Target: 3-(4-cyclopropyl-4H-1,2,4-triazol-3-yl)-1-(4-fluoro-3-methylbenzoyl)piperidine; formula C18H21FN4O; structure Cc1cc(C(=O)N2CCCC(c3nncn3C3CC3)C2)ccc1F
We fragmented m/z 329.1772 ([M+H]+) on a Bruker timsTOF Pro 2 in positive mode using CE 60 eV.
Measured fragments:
strong (>30%): 109.0453 137.0402
medium (5-30%): 83.0291
Ion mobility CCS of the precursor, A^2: 178.7
